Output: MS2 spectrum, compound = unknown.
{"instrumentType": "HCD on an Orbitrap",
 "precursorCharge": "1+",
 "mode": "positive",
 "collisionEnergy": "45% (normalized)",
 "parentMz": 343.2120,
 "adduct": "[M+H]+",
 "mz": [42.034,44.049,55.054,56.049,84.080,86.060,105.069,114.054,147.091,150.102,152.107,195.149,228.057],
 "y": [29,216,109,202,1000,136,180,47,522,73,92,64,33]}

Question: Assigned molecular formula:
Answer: C19H26N4O2
Question: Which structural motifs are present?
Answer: amide; benzene ring; piperidine; imidazole
Question: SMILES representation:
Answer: CCc1nc2ccccc2n1C1CCN(C(=O)C(C)NC(C)=O)CC1
